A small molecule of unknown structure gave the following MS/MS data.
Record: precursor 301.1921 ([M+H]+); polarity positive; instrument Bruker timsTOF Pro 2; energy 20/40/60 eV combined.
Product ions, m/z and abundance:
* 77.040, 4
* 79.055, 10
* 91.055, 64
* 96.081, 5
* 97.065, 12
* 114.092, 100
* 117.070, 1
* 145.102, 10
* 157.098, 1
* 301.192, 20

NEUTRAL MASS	300.1838
PRECURSOR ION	C18H25N2O2+
FRAGMENTS	145.102 C11H13+, 114.092 C6H12NO+, 97.065 C6H9O+, 91.055 C7H7+, 79.055 C6H7+
DIAGNOSTIC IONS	91.055 = benzyl/tropylium; 77.040 = phenyl
FORMULA	C18H24N2O2
RDBE	8
GROUPS	urea; benzene ring
SMILES	O=C(NC1CC2CCC1O2)NC(c1ccccc1)C1CCC1
